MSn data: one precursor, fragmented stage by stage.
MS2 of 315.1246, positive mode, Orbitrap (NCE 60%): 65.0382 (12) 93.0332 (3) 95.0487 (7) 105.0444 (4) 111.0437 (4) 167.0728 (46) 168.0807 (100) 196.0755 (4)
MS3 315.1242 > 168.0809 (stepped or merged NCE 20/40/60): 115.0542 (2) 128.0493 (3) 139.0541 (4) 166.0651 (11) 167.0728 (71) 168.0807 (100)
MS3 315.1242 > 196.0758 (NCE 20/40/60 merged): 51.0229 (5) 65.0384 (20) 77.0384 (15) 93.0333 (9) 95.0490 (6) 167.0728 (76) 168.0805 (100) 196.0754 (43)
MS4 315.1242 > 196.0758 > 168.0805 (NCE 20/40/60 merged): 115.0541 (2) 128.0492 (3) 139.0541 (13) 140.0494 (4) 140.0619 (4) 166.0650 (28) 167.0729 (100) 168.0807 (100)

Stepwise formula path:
C19H15N4O+ -(C7H5N3O)-> C12H10N+
C19H15N4O+ -(C6H5N3)-> C13H10NO+ -(CO)-> C12H10N+
Ionization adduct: [M+H]+
Formula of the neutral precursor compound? C19H14N4O
SMILES: O=C(N(c1ccccc1)c1ccccc1)n1nnc2ccccc21
